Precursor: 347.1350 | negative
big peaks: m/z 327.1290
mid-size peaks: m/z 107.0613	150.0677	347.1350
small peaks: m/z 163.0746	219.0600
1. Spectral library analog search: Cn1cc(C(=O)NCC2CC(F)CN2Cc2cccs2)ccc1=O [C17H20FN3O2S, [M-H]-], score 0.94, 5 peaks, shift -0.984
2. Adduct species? [M-H]-
3. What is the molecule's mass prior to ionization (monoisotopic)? 348.1420
4. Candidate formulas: C17H21FN4OS (+0.8 ppm), C22H18F2N2 (-4.4 ppm), C11H20N6O7 (+8.4 ppm); 68 CHNOPSFCl formulas within 10 ppm
5. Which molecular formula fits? C17H21FN4OS
6. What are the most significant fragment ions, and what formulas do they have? 327.1290 C17H19N4OS-, 219.0600 C11H11N2OS-, 150.0677 C7H8N3O-, 107.0613 C6H7N2-
7. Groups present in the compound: amide, tertiary amine, pyrrolidine, thiophene, pyrimidine
8. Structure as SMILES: Cc1ncc(C(=O)NCC2CC(F)CN2Cc2cccs2)c(C)n1
9. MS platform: Bruker timsTOF Pro 2
10. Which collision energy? 20 eV
11. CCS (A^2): 197.0
